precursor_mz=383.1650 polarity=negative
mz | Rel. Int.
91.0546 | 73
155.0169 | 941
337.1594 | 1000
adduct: [M+HCOO]-
candidate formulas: C17H26N2O3S (+1.1 ppm), C15H28F2N2S2 (+1.8 ppm), C16H28ClFO4 (+2.3 ppm), C13H25F2N4O2P (-4.5 ppm), C14H30N2O3S2 (-8.8 ppm); 42 CHNOPSFCl formulas within 10 ppm
formula: C17H26N2O3S
neutral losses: CH2O2 (formic acid from the adduct) to 337.1594
smiles: Cc1ccc(S(=O)(=O)CCC(=O)NC2CCNCC2(C)C)cc1
name: N-(3,3-dimethylpiperidin-4-yl)-3-(4-methylbenzenesulfonyl)propanamide
instrument: Bruker timsTOF Pro 2
collision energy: stepped 20/40/60 eV
ccs: 191.4
